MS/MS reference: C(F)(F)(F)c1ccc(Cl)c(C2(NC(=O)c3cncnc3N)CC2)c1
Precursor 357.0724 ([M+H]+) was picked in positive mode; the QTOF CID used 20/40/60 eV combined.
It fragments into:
strong (>30%): 122.035 236.045 357.073
medium (5-30%): 68.014 95.025 121.052 180.063 181.055 321.097
weak (<5%): 94.041 115.055 133.045 164.044 183.042 184.050 223.025 294.086 313.036
